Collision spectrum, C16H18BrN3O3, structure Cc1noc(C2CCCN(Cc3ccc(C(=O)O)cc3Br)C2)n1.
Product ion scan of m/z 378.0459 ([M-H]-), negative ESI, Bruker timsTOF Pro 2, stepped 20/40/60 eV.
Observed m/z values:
- abundant: 78.9197 [Br-] 378.0461 [C16H17BrN3O3-]
- less abundant: 168.9658 [C7H6Br-] 209.9934 [C9H9BrN-] 334.0566 [C15H17BrN3O-]
- low abundance: 137.0719 [C7H9N2O-]
Ion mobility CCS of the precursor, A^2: 191.6
